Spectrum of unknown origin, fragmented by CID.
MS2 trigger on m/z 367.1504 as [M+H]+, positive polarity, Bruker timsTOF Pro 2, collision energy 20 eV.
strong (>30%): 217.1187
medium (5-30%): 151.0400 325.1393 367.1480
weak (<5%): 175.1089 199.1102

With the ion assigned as [M+H]+, the free molecule has mass 367.1504 - 1.0073 = 366.1431.
At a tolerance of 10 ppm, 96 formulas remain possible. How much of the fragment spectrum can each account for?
C13H19ClN10O -0.2 ppm, 100%
C12H19N10O2P +0.3 ppm, 100%
C17H22N2O7 +1.2 ppm, 100%
C18H18N6O3 -2.5 ppm, 100%
C17H22N2O7 or C18H18N6O3? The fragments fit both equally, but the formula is C17H22N2O7 (+1.2 ppm, RDBE 8).
The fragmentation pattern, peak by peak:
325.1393 C15H21N2O6+, loss of ketene (C2H2O)
217.1187 C9H17N2O4+, loss of C8H6O3
151.0400 C8H7O3+, loss of C9H16N2O4
Bond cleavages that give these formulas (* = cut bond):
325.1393 *N(CC(=O)O)CC1CN(C(=O)c2cc(OC)ccc2O)CCO1
217.1187 *N1CCOC(CN(CC(=O)O)C(C)=O)C1
151.0400 *C(=O)c1cc(OC)ccc1O
Assigned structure COc1ccc(O)c(C(=O)N2CCOC(CN(CC(=O)O)C(C)=O)C2)c1; molecular formula C17H22N2O7.
